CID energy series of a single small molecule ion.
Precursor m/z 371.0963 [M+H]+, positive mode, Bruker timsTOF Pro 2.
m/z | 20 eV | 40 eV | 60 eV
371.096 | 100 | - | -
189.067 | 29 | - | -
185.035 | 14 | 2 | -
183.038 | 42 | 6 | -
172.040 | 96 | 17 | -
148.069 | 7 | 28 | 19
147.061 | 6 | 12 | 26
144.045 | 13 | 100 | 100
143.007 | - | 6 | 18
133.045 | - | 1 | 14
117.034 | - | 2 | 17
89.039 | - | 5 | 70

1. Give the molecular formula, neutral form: C20H16ClFN2O2
2. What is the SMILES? O=C(NC1CC(c2ccc(F)c(Cl)c2)C1)c1cc2ccccc2c(=O)[nH]1
